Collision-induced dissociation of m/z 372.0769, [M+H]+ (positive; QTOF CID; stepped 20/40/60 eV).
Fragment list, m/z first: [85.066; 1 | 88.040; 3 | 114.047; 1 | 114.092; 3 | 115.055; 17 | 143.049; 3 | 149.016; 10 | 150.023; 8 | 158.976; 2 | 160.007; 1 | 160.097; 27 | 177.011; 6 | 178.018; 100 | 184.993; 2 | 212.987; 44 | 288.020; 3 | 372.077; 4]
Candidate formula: C17H19Cl2NO4. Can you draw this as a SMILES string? O=C(O)CN(C(=O)C1CC1c1ccc(Cl)cc1Cl)C1CCOCC1.
